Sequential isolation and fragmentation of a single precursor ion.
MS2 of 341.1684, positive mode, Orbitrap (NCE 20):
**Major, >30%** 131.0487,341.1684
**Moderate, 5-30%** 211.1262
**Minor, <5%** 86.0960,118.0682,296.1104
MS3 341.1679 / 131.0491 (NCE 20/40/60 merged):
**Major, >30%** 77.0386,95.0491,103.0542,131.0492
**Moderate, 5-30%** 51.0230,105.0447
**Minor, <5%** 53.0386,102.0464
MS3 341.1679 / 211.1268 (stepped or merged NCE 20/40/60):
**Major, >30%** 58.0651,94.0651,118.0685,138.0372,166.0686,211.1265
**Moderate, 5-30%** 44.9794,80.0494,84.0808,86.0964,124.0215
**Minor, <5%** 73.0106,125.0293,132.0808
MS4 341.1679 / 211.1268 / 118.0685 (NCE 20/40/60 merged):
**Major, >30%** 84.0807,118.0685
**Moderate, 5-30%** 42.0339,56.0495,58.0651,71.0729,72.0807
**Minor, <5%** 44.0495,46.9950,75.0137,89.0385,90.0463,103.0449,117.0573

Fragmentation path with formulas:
C20H25N2OS+, minus C11H18N2S gives C9H7O+
C20H25N2OS+, minus C9H6O gives C11H19N2S+, minus C6H7N gives C5H12NS+
Question: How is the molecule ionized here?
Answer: [M+H]+
Question: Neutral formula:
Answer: C20H24N2OS
Question: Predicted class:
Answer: Phenylpropanoids and polyketides > Cinnamic acids and derivatives > Cinnamic acid amides
Question: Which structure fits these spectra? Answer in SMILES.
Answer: CN(C)CCCSc1ccccc1NC(=O)C=Cc1ccccc1
Question: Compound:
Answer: Cinanserin
